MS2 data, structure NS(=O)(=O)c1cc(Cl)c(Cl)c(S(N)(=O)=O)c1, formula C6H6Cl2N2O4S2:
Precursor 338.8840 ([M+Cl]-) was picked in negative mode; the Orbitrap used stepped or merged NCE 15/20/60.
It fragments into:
S (>30%): 77.9651 [NO2S-] / 302.9059 [C6H5Cl2N2O4S2-]
M (5-30%): 187.9571 [C6H3ClNO2S-]
W (<5%): 123.9955 / 159.9721 / 223.9340 [C6H4Cl2NO2S-] / 338.8828
